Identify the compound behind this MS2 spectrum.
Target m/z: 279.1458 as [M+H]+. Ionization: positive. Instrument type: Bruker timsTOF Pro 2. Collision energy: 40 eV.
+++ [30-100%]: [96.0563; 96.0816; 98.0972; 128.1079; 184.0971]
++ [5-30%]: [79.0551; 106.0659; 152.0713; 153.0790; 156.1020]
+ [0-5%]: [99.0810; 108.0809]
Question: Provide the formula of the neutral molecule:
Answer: C13H18N4O3
Question: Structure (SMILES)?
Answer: COC1CCCCN(CC(=O)Nc2cncnc2)C1=O
